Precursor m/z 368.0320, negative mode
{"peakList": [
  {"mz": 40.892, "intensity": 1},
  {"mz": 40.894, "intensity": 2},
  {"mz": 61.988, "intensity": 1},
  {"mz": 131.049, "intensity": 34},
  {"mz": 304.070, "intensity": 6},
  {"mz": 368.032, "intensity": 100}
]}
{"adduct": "[M-H]-", "candidate_formulas": "C14H12ClF4NO4 (+0.5 ppm), C15H10F3N3O3S (-0.6 ppm), C10H13F2N5O4S2 (+4.3 ppm); 80 CHNOPSFCl formulas within 5 ppm", "formula": "C15H10F3N3O3S", "smiles": "NS(=O)(=O)c1ccc(-c2noc(-c3ccc(C(F)(F)F)cc3)n2)cc1", "name": "4-{5-[4-(trifluoromethyl)phenyl]-1,2,4-oxadiazol-3-yl}benzene-1-sulfonamide", "instrument": "Orbitrap ID-X", "collision_energy": "NCE 20%"}
